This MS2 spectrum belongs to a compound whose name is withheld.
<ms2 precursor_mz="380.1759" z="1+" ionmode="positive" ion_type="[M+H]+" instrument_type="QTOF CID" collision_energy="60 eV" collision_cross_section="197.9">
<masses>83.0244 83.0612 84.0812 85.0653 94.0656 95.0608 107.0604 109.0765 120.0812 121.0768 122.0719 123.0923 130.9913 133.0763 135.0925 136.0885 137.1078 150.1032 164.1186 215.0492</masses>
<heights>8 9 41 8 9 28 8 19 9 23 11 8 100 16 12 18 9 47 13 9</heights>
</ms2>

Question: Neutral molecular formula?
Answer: C17H25N5O3S
Question: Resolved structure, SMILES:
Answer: Cn1cc(C2CCCCN2S(=O)(=O)c2cnn(C3CCOCC3)c2)cn1
